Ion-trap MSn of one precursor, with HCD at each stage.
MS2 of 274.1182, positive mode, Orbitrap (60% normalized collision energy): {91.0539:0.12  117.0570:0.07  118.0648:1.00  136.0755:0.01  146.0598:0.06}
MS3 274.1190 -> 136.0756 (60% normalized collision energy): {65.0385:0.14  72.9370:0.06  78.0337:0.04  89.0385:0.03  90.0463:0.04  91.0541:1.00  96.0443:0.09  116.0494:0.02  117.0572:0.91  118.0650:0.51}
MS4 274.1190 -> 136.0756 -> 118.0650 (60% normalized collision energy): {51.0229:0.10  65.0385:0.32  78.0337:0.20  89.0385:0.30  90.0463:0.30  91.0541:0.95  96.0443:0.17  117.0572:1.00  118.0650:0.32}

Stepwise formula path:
C14H16N3O3+ -(C6H6N2O2)-> C8H10NO+ -(H2O)-> C8H8N+
Question: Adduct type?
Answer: [M+H]+
Question: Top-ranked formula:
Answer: C14H15N3O3
Question: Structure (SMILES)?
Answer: O=C(NC1CCC(=O)NC1=O)C1CCc2cccnc21
